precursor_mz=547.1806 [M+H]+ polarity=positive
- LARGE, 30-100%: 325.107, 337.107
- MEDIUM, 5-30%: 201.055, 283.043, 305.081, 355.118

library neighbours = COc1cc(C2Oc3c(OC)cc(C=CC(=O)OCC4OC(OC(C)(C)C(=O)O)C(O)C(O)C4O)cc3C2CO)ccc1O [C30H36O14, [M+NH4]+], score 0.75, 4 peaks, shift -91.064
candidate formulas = C27H30O12 (-0.7 ppm), C17H36FO16P (+1.5 ppm), C28H31FO8S (+1.8 ppm); 308 CHNOPSFCl formulas within 5 ppm
formula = C27H30O12
groups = carboxylic acid; ester; phenol; alcohol; methoxy; benzene ring
smiles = COc1cc(C2Oc3c(OC)cc(C=CC(=O)OC4CC(O)(C(=O)O)CC(O)C4O)cc3C2CO)ccc1O
instrument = Orbitrap ID-X
collision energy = NCE 20%
